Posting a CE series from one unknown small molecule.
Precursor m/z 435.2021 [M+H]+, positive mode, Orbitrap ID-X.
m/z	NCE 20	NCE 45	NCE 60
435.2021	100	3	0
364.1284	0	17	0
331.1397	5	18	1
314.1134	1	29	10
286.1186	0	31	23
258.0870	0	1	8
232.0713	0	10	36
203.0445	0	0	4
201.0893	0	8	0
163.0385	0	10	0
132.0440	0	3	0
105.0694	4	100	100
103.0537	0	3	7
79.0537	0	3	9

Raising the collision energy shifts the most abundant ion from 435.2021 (C24H27N4O4+) to 105.0694 (C8H9+).
Q: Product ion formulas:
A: 331.1397 C16H19N4O4+; 314.1134 C16H16N3O4+; 286.1186 C15H16N3O3+; 232.0713 C11H10N3O3+; 105.0694 C8H9+
Q: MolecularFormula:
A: C24H26N4O4
Q: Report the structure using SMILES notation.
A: COC(=O)c1ccc2c(=O)n(CCc3ccccc3)c(N3CCC(C(N)=O)CC3)nc2c1
Q: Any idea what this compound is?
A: METHYL 2-(4-CARBAMOYLPIPERIDIN-1-YL)-4-OXO-3-(2-PHENYLETHYL)-3,4-DIHYDROQUINAZOLINE-7-CARBOXYLATE
